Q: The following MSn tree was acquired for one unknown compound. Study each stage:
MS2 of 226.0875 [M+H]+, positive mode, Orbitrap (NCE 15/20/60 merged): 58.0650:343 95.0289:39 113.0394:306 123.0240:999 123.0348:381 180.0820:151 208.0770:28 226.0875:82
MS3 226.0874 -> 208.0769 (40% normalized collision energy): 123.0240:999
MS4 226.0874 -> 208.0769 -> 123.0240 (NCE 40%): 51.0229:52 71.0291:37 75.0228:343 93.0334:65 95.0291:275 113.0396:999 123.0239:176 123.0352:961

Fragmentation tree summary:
C11H13FNO3+ -(H2O)-> C11H11FNO2+ -(C4H7NO)-> C7H4FO+
Best-fit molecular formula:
C11H12FNO3
2D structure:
CC(C)(NC(=O)c1ccc(F)cc1)C(=O)O
